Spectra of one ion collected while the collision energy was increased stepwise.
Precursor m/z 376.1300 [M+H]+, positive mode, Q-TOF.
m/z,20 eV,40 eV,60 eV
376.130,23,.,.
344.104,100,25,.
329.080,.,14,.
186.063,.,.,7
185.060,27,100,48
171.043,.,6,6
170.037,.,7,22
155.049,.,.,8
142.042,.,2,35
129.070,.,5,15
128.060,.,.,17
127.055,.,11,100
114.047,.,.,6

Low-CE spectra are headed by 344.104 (C20H14N3O3+); high-CE spectra are headed by 127.055 (C10H7+).
Fragments: 344.104 C20H14N3O3+; 185.060 C12H9O2+; 170.037 C9H4N3O+; 142.042 C8H4N3+; 129.070 C10H9+; 127.055 C10H7+
Formula: C21H17N3O4
Name: methyl 5-(3-methoxynaphthalene-2-amido)-1H-indazole-3-carboxylate
Smiles: COC(=O)c1n[nH]c2ccc(NC(=O)c3cc4ccccc4cc3OC)cc12
